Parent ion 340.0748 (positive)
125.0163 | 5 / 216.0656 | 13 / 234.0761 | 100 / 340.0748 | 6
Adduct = [M+H]+
Formula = C17H13N3O3S
Fragments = 125.0163 C5H5N2S+
Smiles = CCn1c(=O)c(-c2nc(-c3cccs3)no2)c(O)c2ccccc21
Name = 1-ETHYL-4-HYDROXY-3-[3-(THIOPHEN-2-YL)-1,2,4-OXADIAZOL-5-YL]-1,2-DIHYDROQUINOLIN-2-ONE
Instrument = Orbitrap ID-X
Collision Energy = NCE 20
